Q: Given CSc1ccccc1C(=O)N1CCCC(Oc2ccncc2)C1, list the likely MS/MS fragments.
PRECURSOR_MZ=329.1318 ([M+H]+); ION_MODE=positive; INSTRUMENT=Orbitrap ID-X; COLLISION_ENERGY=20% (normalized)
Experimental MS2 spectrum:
234.095 [999] = C13H16NOS+, 151.021 [729] = C8H7OS+, 165.037 [152] = C9H9OS+, 329.132 [72] = C18H21N2O2S+, 220.079 [41] = C12H14NOS+, 274.090 [22], 96.044 [21] = C5H6NO+
